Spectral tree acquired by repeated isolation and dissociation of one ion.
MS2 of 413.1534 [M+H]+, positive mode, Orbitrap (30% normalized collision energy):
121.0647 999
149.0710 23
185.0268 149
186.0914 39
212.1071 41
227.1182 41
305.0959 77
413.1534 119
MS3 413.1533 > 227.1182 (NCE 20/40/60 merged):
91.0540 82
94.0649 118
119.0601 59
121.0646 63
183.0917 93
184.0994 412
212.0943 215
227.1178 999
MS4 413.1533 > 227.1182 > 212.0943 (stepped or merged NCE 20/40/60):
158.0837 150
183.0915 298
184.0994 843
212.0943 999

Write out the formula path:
C22H25N2O4S+ -(C8H10O3S)-> C14H15N2O+ -(CH3)-> C13H12N2O+
{"formula": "C22H24N2O4S", "smiles": "c1(S(=O)(=O)N2CCn3cccc3C2c2ccc(OC)cc2)ccc(OC)c(C)c1", "name": "2-(4-methoxy-3-methylbenzenesulfonyl)-1-(4-methoxyphenyl)-1H,2H,3H,4H-pyrrolo[1,2-a]pyrazine"}
